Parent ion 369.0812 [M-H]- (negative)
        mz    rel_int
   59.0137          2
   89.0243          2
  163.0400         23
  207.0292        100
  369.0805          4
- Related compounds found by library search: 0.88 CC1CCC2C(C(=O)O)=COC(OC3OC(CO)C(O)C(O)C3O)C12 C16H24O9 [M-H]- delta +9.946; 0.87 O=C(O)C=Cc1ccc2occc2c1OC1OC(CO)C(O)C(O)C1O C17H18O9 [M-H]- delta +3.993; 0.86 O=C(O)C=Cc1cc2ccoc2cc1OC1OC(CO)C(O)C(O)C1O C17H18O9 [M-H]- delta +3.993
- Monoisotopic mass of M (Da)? 370.0900
- Formulas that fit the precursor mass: C16H17F2N2O4P (-2.5 ppm), C8H19ClF3N6O3P (-3.3 ppm), C16H18O10 (-4.1 ppm); 76 CHNOPSFCl formulas within 5 ppm
- Best-fit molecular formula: C16H18O10
- Telltale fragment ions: 163.0400 = coumarate; 59.0137 = acetate or sugar cross-ring ion
- Structural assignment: O=C(O)C=Cc1cc2c(cc1OC1OC(CO)C(O)C(O)C1O)OCO2
- Any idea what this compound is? Thyrsifloside
- Instrument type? Orbitrap ID-X
- CE: NCE 20
